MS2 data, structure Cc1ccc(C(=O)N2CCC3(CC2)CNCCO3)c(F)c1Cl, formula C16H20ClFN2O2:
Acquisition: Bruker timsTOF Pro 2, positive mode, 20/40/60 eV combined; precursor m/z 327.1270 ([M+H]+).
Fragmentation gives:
107.0297: 8 "C7H4F+"
108.0374: 3 "C7H5F+"
116.9907: 3
140.1074: 4 "C8H14NO+"
143.0063: 28 "C7H5ClF+"
171.0011: 100 "C8H5ClFO+"
238.0794: 2 "C13H14ClFN+"
254.0751: 8 "C13H14ClFNO+"
266.0750: 7 "C14H14ClFNO+"
327.1280: 59 "C16H21ClFN2O2+"
Ion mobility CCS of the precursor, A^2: 175.7
